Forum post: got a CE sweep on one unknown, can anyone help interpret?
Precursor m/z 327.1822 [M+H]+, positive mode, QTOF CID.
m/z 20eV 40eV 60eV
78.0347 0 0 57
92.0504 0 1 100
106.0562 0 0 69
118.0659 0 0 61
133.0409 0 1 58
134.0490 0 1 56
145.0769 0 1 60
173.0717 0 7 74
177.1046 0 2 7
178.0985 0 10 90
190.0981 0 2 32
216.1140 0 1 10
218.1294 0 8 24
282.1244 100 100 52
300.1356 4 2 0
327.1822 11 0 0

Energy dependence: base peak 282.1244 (C16H16N3O2+) at low CE -> 92.0504 (C6H6N+) at high CE.
FORMULA: C18H22N4O2
SMILES: CCNC(=O)c1ccc(N2CCC(OCc3ccncc3)C2)nc1
